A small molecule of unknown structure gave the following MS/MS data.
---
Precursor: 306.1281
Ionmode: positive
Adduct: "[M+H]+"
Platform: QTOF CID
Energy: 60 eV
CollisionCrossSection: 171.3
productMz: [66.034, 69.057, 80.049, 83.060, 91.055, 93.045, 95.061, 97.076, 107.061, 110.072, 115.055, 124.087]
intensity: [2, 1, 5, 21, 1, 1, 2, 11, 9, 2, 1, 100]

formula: C15H19N3O2S
smiles: Cc1nn(C)c(NS(=O)(=O)c2ccc3c(c2)CCC3)c1C
